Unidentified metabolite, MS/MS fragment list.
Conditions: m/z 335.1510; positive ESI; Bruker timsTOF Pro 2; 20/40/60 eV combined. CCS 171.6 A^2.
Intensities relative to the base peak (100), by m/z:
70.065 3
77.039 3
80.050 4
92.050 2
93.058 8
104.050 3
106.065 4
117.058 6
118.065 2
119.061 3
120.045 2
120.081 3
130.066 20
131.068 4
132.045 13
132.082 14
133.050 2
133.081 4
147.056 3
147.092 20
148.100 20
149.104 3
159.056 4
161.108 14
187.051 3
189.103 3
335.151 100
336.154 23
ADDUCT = [M+H]+
FORMULA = C19H18N4O2
GROUPS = amide, benzene ring, pyridine, pyrrolidine
SMILES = O=C(Cn1ncc(=O)c2ccccc21)N1CCCC1c1ccncc1
NAME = 1-{2-oxo-2-[2-(pyridin-4-yl)pyrrolidin-1-yl]ethyl}-1,4-dihydrocinnolin-4-one
